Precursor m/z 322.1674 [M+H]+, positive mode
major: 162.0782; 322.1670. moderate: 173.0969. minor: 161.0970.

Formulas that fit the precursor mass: C18H19N5O (+3.6 ppm), C15H29ClNO2P (-7.2 ppm), C16H29Cl2NO (-7.8 ppm); 24 CHNOPSFCl formulas within 10 ppm. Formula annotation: C18H19N5O. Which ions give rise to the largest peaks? 173.0969 C12H13O+, 162.0782 C7H8N5+. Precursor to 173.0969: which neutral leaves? C6H7N5. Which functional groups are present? methoxy, benzene ring, pyrazole, pyrimidine. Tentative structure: COc1cccc(C2=CCN(c3ncnc4c3cnn4C)CC2)c1. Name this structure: 4-(3-methoxyphenyl)-1-{1-methyl-1H-pyrazolo[3,4-d]pyrimidin-4-yl}-1,2,3,6-tetrahydropyridine. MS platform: Bruker timsTOF Pro 2. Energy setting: 20 eV. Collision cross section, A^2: 182.7.
